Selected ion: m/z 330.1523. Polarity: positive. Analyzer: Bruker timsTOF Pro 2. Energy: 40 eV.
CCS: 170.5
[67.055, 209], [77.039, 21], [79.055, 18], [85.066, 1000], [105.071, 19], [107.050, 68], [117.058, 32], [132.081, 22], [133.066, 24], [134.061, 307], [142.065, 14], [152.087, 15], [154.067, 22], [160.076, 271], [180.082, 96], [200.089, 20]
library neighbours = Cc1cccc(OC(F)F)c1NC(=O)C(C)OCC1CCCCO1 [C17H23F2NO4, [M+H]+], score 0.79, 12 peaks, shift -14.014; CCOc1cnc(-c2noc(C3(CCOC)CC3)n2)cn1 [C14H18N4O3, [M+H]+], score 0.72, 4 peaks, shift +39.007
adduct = [M+H]+
candidate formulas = C14H26F3NS2 (-2.6 ppm), C16H21F2NO4 (+3.5 ppm), C12H20FN7OS (+4.9 ppm), C9H18F3N7O3 (+8.2 ppm); 43 CHNOPSFCl formulas within 10 ppm
formula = C16H21F2NO4
name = N-[2-(difluoromethoxy)-6-methylphenyl]-2-[(oxolan-2-yl)methoxy]propanamide
smiles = Cc1cccc(OC(F)F)c1NC(=O)C(C)OCC1CCCO1
